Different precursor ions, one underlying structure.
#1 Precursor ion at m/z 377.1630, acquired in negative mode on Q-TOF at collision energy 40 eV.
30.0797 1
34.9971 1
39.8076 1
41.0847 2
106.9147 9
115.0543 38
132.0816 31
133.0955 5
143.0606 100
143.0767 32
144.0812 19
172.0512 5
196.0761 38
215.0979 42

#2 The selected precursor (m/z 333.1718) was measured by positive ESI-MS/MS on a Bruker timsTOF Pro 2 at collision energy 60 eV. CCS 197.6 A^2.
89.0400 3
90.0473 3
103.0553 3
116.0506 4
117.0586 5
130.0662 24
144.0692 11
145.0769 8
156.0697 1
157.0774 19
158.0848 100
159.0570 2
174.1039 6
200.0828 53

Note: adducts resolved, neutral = 332.1648 from 377.1630 as [M+HCOO]-; 332.1645 from 333.1718 as [M+H]+.
{"formula": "C20H20N4O", "fragments": "from the [M+HCOO]- precursor, 144.0812 C10H10N-; 143.0606 C9H7N2-; 132.0816 C9H10N-; 115.0543 C9H7-", "smiles": "O=C(NCc1ccc(-n2ccnc2)cc1)NC1Cc2ccccc2C1"}
